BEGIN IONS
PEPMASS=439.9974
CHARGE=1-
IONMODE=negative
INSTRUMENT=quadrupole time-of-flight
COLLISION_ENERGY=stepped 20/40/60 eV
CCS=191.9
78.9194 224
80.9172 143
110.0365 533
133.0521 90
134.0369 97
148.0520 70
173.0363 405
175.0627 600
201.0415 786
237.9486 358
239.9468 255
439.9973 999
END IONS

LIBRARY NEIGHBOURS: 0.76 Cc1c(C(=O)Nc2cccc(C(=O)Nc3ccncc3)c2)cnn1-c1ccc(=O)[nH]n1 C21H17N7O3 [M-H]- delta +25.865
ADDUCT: [M-H]-
NEUTRAL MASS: 441.0048
FORMULA: C16H11BrF3N5O2
FRAGMENTS: 237.9486 C7H4BrF3N-; 201.0415 C9H5N4O2-; 175.0627 C8H7N4O-; 133.0521 C6H5N4-; 78.9194 Br-
DIAGNOSTIC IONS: 78.9194 = bromide
RDBE: 12
SMILES: Cc1c(C(=O)Nc2ccc(Br)c(C(F)(F)F)c2)cnn1-c1ccc(=O)[nH]n1
